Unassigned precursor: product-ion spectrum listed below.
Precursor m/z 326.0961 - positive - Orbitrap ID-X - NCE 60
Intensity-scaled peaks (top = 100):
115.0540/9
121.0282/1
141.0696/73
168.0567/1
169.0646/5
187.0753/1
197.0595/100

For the [M+H]+ case the neutral comes to 326.0961 - 1.0073 = 325.0888 Da.
Elemental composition C17H15N3O2S (+1.0 ppm, RDBE 12), picked from 33 formulas within 5 ppm.
Assigned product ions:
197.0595 C13H9O2+, loss of C4H7N3S
169.0646 C12H9O+, loss of C5H7N3OS
141.0696 C11H9+, loss of C6H7N3O2S
Cleaved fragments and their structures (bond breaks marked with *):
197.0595 *C(=O)c1ccc(Oc2ccccc2)cc1
169.0646 *c1ccc(Oc2ccccc2)cc1
Assigned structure c1(C(=O)Nc2nnc(CC)s2)ccc(Oc2ccccc2)cc1; molecular formula C17H15N3O2S.
